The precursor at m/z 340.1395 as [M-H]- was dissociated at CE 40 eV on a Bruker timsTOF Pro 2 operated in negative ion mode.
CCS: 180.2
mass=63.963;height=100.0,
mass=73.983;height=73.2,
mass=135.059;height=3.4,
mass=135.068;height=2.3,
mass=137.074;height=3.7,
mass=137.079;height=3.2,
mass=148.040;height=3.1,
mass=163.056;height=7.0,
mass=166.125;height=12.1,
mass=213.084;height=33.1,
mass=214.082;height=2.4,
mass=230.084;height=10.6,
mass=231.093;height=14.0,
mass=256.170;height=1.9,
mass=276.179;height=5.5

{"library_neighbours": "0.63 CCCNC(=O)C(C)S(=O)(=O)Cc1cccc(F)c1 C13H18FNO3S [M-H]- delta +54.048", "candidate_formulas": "C11H24ClN5O5 (+0.5 ppm), C16H23NO7 (-2.0 ppm), C17H24FNO3S (+2.0 ppm); 45 CHNOPSFCl formulas within 10 ppm", "formula": "C17H24FNO3S", "name": "N-(cyclohexylmethyl)-2-[(4-fluorophenyl)methanesulfonyl]propanamide", "smiles": "CC(C(=O)NCC1CCCCC1)S(=O)(=O)Cc1ccc(F)cc1"}
